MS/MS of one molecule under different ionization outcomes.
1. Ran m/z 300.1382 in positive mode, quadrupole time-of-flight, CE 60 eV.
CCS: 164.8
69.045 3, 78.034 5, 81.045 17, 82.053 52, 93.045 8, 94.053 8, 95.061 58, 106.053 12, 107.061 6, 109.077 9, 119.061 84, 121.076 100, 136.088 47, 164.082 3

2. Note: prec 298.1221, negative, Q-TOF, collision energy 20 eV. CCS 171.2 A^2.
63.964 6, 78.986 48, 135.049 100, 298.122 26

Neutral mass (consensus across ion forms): 299.1309 from 300.1382 as [M+H]+, 299.1294 from 298.1221 as [M-H]-
1. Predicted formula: C13H21N3O3S
2. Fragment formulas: from the [M+H]+ precursor, 136.088 C7H10N3+; 121.076 C7H9N2+; 119.061 C7H7N2+; 95.061 C5H7N2+; 82.053 C4H6N2+
3. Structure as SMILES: CC(C)CS(=O)(=O)CC(=O)NC1CCc2nccn2C1
4. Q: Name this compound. N-{5H,6H,7H,8H-imidazo[1,2-a]pyridin-6-yl}-2-(2-methylpropanesulfonyl)acetamide
